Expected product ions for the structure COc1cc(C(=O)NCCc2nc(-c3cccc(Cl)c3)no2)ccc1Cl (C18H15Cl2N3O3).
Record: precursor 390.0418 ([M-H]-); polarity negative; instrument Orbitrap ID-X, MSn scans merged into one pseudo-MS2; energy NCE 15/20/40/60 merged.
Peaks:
#peak_mz | relative abundance (%) | annotation
41.9984 | 100 | CNO-
56.0140 | 49 | C2H2NO-
159.0558 | 2 | C9H7N2O-
184.0165 | 67 | C8H7ClNO2-
193.0167 | 95 | C9H6ClN2O-
390.0414 | 3 | C18H14Cl2N3O3-
